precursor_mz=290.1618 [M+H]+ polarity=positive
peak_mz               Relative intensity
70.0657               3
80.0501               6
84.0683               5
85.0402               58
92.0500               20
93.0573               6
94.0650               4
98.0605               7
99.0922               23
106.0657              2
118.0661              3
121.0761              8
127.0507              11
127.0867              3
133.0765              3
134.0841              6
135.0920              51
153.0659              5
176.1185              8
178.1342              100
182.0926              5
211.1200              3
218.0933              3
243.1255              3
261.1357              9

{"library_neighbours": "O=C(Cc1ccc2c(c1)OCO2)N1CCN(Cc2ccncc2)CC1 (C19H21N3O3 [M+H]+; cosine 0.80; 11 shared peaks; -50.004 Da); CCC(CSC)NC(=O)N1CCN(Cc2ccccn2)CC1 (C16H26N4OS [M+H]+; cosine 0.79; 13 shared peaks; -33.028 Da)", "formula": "C14H19N5O2", "smiles": "O=C1NCC(C(=O)N2CCN(Cc3ccccn3)CC2)N1", "name": "4-{4-[(pyridin-2-yl)methyl]piperazine-1-carbonyl}imidazolidin-2-one", "instrument": "Bruker timsTOF Pro 2", "collision_energy": "40 eV", "ccs": "159.3"}
